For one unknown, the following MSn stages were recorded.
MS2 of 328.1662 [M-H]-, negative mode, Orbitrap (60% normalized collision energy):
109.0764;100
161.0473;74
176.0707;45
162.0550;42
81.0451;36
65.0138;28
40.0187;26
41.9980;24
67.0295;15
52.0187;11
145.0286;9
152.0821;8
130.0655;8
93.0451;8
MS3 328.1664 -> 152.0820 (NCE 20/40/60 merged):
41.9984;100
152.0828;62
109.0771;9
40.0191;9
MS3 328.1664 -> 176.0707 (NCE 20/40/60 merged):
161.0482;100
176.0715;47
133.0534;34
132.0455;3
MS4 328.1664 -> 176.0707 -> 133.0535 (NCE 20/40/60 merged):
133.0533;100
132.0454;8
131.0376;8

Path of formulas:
C18H22N3O3- -(C11H12O2)-> C7H10N3O-
C18H22N3O3- -(C8H12N2O)-> C10H10NO2- -(C2H3O)-> C8H7NO-
FORMULA	C18H23N3O3
SMILES	COc1cc2c(cc1OC)C(NC(=O)c1cc(C(C)C)[nH]n1)CC2
